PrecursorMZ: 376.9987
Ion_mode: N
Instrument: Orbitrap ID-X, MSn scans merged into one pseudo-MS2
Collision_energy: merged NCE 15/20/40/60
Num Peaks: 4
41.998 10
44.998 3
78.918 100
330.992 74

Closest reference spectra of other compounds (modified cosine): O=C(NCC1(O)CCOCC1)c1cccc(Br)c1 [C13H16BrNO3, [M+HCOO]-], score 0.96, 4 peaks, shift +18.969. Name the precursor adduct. [M+HCOO]-. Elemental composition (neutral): C11H13BrN2O5. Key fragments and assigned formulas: 330.992 C11H12BrN2O5-, 78.918 Br-, 41.998 CNO-. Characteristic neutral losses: CH2O2 (formic acid from the adduct) to 330.992. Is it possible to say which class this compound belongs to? Nucleosides, nucleotides, and analogues > Pyrimidine nucleosides > Pyrimidine 2-deoxyribonucleosides. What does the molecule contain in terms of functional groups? alcohol; pyrimidine. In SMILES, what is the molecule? O=c1[nH]c(=O)n(C2CC(O)C(CO)O2)cc1C=CBr. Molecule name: Brivudine.
